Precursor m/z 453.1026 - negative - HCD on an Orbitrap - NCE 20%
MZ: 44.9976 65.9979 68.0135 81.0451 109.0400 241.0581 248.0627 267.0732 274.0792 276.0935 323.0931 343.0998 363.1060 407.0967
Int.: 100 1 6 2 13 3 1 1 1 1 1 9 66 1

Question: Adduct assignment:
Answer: [M+HCOO]-
Question: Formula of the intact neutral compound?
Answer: C18H15F3N4O4
Question: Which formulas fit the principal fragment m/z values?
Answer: 363.1060 C17H14F3N4O2-; 68.0135 C3H2NO-; 44.9976 CHO2-
Question: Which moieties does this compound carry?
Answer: ketone; aniline nitrogen; carbamate; benzene ring; aryl fluoride
Question: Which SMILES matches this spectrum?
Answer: O=C1C=CN(c2c(F)cc(N3CC(CNc4ccon4)OC3=O)c(F)c2F)CC1
Question: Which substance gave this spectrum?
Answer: Contezolid
